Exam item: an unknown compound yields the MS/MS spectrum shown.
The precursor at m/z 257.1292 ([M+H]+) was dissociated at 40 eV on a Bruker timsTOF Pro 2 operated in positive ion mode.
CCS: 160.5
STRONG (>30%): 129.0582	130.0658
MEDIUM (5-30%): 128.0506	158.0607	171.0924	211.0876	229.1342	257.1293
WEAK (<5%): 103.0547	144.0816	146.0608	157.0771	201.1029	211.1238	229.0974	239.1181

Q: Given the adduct [M+H]+, what is the neutral mass? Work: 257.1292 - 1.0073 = 256.1219 Da.
Tolerance 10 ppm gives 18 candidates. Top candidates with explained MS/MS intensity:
C7H18ClFN6O +1.8 ppm, 17%
C6H18FN6O2P +2.5 ppm, 100%
C15H16N2O2 +2.9 ppm, 100%
C7H20N4O4S +5.5 ppm, 19%
C8H13FN8O +8.9 ppm, 96%
Tied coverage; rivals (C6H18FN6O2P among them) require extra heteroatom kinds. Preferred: C15H16N2O2, +2.9 ppm, RDBE 9.
Annotated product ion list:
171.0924 C11H11N2+, loss of C4H6O2
158.0607 C10H8NO+, loss of C5H9NO
130.0658 C9H8N+, loss of C6H9NO2
129.0582 C9H7N+, loss of C6H10NO2
128.0506 C9H6N+, loss of C6H11NO2
Product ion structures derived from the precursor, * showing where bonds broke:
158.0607 *C(=O)c1ccnc2ccccc12
130.0658 *c1ccnc2ccccc12
129.0582 *c1ccnc2ccccc12
128.0506 *c1ccnc2ccccc12
Verdict: CC1(O)CCN(C(=O)c2ccnc3ccccc23)C1 (formula C15H16N2O2).
